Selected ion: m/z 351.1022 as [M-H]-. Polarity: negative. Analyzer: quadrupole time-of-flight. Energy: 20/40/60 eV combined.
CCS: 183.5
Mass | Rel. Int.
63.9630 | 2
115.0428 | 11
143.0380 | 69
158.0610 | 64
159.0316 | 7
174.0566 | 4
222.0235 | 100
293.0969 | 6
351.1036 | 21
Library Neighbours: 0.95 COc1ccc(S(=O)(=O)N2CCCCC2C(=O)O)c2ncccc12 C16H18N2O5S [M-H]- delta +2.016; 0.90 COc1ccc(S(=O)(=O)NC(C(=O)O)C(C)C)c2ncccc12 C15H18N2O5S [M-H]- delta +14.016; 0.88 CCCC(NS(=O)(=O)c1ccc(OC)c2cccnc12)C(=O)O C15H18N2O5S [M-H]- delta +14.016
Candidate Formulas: C16H20N2O5S (+0.5 ppm), C9H18ClFN10S (-4.1 ppm), C22H15F3O (+5.6 ppm), C13H21ClF4O4 (+8.6 ppm), C10H18F2N8S2 (+8.8 ppm); 103 CHNOPSFCl formulas within 10 ppm
Formula: C16H20N2O5S
Smiles: CCC(C)N(CC(=O)O)S(=O)(=O)c1ccc(OC)c2cccnc12
